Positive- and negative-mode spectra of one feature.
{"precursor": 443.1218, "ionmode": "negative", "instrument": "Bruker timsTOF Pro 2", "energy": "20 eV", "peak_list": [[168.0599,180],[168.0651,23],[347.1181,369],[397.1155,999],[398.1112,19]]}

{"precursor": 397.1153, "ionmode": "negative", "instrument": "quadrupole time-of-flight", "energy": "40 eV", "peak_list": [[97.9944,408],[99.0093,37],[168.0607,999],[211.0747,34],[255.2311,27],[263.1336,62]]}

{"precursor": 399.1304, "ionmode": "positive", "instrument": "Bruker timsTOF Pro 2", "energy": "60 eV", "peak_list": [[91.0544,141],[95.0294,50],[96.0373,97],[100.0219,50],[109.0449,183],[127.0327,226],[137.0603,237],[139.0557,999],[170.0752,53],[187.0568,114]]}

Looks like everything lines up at 398.1236 from 443.1218 as [M+HCOO]-, 398.1226 from 397.1153 as [M-H]-, 398.1231 from 399.1304 as [M+H]+ neutral.
formula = C17H20F2N4O3S
fragments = from the [M+H]+ precursor, 139.0557 C8H8FO+, 137.0603 C8H9O2+, 127.0327 C5H7N2S+, 109.0449 C7H6F+, 91.0544 C7H7+
smiles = COc1ccc(CNC(=O)N2CCN(c3nccs3)CC2)c(OC(F)F)c1
